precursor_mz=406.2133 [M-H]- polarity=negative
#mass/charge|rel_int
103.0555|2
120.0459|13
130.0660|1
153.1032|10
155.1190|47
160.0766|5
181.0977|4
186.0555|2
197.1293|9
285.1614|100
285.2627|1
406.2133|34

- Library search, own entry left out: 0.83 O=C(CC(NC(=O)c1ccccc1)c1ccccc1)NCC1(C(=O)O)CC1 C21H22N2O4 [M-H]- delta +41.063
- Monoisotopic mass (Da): 407.2209
- Formulas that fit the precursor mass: C14H27F2N9O3 (+0.2 ppm), C24H29N3O3 (-0.8 ppm), C19H38ClN3S2 (+2.5 ppm), C19H35ClFN3OS (+7.9 ppm), C17H31F2N5O2S (+9.6 ppm); 64 CHNOPSFCl formulas within 10 ppm
- What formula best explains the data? C24H29N3O3
- Best-matching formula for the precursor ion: C24H28N3O3-
- Molecular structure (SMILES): O=C(CC(NC(=O)c1ccccc1)c1ccccc1)NCC(=O)NC1CCCCC1
- Chemical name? N-[(cyclohexylcarbamoyl)methyl]-3-phenyl-3-(phenylformamido)propanamide
- Instrument: Bruker timsTOF Pro 2
- Collision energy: 20/40/60 eV combined
- CCS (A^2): 203.0
